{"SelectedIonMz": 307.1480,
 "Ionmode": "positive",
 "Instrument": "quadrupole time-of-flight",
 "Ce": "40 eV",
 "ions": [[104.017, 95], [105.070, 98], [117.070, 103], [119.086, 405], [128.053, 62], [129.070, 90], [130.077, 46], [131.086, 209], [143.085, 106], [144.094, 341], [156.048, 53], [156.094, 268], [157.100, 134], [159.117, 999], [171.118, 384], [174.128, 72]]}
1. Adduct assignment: [M+H]+
2. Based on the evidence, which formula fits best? C16H22N2O2S
3. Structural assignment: Cc1ccc(C2CCCN2C(=O)CSCC(N)=O)cc1C
